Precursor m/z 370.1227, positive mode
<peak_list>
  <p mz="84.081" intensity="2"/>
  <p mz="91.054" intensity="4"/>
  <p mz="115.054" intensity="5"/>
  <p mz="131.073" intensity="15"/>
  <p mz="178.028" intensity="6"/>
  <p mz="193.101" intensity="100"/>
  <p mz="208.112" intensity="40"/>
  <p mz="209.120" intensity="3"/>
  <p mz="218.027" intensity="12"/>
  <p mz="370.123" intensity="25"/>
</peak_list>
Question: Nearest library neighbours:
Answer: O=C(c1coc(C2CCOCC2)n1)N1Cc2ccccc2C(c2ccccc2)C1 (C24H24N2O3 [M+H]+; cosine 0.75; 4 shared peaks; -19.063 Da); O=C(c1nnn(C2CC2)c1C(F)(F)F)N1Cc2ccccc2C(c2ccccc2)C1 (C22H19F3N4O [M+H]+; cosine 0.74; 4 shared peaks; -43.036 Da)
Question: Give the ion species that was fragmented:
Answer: [M+H]+
Question: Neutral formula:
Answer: C19H19N3O3S
Question: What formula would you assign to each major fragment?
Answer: 209.120 C15H15N+; 208.112 C15H14N+; 193.101 C15H13+; 178.028 C4H8N3O3S+; 131.073 C9H9N+; 115.054 C9H7+; 91.054 C7H7+
Question: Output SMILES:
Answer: Cc1onc(N)c1S(=O)(=O)N1Cc2ccccc2C(c2ccccc2)C1
Question: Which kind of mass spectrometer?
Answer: Orbitrap ID-X
Question: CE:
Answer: NCE 20
